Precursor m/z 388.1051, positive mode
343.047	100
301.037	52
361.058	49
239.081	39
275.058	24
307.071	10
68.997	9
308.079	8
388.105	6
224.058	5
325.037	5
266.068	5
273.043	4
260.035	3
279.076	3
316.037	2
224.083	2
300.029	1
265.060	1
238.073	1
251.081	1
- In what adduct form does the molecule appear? [M+H]+
- Monoisotopic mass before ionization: 387.0986
- Based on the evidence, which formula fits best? C19H18ClN3O4
- Formula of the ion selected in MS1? C19H19ClN3O4+
- Give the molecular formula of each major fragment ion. 343.047 C17H12ClN2O4+, 307.071 C17H11N2O4+, 301.037 C15H10ClN2O3+, 275.058 C14H12ClN2O2+, 224.058 C10H11ClN3O+
- Molecule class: Organoheterocyclic compounds > Azoles > Pyrazoles
- What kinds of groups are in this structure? amide; phenol; methoxy; benzene ring; pyrazole; aryl chloride
- Molecular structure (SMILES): CCNC(=O)c1[nH]nc(-c2cc(Cl)c(O)cc2O)c1-c1ccc(OC)cc1
- Which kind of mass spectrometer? Orbitrap ID-X
- Collision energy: NCE 30%
